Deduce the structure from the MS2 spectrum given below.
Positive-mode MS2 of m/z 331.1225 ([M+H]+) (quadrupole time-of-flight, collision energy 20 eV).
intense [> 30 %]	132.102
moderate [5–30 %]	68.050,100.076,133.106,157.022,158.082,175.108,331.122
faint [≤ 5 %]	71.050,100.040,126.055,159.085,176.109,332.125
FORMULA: C15H20ClFN2O3
SMILES: COC1CN(C(=O)NC(C)c2c(F)cccc2Cl)CC1OC
